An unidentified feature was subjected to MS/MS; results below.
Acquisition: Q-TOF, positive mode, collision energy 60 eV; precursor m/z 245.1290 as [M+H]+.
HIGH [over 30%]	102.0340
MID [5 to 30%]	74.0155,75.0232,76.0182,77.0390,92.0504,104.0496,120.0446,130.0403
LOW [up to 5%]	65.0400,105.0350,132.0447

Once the [M+H]+ adduct is accounted for, M = 245.1290 - 1.0073 = 244.1217 Da.
Even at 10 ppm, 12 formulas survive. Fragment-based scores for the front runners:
C7H16N8S -0.6 ppm, 33%
C14H16N2O2 +2.2 ppm, 91%
C11H17FN2O3 -2.4 ppm, 16%
C7H13FN8O +8.6 ppm, 45%
Result: C14H16N2O2 explains the most MS/MS signal at +2.2 ppm, RDBE 8.
Going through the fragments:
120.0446 C7H6NO+, loss of C7H11NO
104.0496 C7H6N+, loss of C7H11NO2
102.0340 C7H4N+, loss of C7H13NO2
92.0504 C6H6N+, loss of C8H11NO2
77.0390 C6H5+, loss of C8H12N2O2; phenyl
76.0182 C5H2N+, loss of C9H15NO2
75.0232 C6H3+, loss of C8H14N2O2
74.0155 C6H2+, loss of C8H15N2O2
Substructures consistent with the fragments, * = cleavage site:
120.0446 *Oc1ccccc1C#N
104.0496 *c1ccccc1C#N
102.0340 *c1ccccc1C#N
77.0390 *c1ccccc1*
Compound: N#Cc1ccccc1OCC(=O)NC1CCCC1; Formula: C14H16N2O2
